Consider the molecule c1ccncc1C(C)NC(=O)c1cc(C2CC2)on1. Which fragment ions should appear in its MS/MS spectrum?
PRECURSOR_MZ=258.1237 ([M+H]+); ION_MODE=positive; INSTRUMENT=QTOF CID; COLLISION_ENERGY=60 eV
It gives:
large [> 30 %]: 79.044 [C5H5N+], 106.066 [C7H8N+] | medium [5–30 %]: 77.040 [C6H5+], 78.036 [C5H4N+], 106.053 [C6H6N2+], 134.048 [C7H6N2O+], 149.072 [C8H9N2O+] | small [≤ 5 %]: 104.050 [C7H6N+], 121.077 [C7H9N2+], 136.040 [C7H6NO2+]
Collision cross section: 168.1
